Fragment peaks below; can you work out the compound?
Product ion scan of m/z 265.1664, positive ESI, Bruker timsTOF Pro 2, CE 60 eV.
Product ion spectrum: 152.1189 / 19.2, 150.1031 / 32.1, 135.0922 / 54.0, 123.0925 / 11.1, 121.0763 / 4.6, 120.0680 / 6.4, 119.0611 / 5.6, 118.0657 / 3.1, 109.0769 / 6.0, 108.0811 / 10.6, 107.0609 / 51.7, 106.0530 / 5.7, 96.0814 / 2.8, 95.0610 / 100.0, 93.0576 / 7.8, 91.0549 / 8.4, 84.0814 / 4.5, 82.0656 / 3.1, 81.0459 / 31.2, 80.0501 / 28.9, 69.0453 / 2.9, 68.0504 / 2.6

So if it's [M+H]+, the molecule itself is 265.1664 - 1.0073 = 264.1591 Da.
At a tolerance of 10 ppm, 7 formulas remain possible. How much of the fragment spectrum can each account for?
C13H20N4O2 +1.9 ppm, 100%
C10H21FN4O3 -2.4 ppm, 14%
C11H25N2O3P -4.4 ppm, 6%
C8H21ClN8 +5.1 ppm, 4%
Best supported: C13H20N4O2, mass error +1.9 ppm, RDBE 6.
Fragment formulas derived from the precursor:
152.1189 C8H14N3+, loss of C5H7NO2
150.1031 C8H12N3+, loss of C5H9NO2
135.0922 C8H11N2+, loss of C5H10N2O2
123.0925 C7H11N2+, loss of C6H10N2O2
108.0811 C7H10N+, loss of C6H11N3O2
107.0609 C6H7N2+, loss of C7H14N2O2
95.0610 C5H7N2+, loss of C8H14N2O2
81.0459 C4H5N2+, loss of C9H16N2O2
80.0501 C5H6N+, loss of C8H15N3O2
Pieces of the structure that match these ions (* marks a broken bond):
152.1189 *N1CCC(c2c[nH]cn2)CC1
150.1031 *N1CCC(c2c[nH]cn2)CC1
135.0922 *CCC(CC*)c1c[nH]cn1
81.0459 *C(*)c1c[nH]cn1
It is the C13H20N4O2 compound drawn as CC(=O)NC(C)C(=O)N1CCC(c2c[nH]cn2)CC1.
